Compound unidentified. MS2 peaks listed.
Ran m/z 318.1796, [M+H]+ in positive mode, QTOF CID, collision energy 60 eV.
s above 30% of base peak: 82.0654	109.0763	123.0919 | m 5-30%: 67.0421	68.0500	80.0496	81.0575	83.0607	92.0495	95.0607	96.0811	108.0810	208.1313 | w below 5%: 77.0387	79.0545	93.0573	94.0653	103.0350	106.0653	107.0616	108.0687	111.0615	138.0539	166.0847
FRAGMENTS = 123.0919 C7H11N2+, 109.0763 C6H9N2+, 83.0607 C4H7N2+, 82.0654 C5H8N+, 68.0500 C4H6N+
FORMULA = C15H22F3N3O
SMILES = Cn1cc(C(C)(C)C(=O)N2CCCC(CC(F)(F)F)C2)cn1
